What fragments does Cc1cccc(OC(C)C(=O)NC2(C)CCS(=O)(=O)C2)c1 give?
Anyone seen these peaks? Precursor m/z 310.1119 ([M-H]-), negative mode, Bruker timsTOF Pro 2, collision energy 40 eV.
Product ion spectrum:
```
[63.963]=27 "O2S-";
[78.986]=53 "CH3O2S-";
[106.067]=51 "C7H8N-";
[107.051]=100 "C7H7O-";
[174.127]=2 "C12H16N-"
```
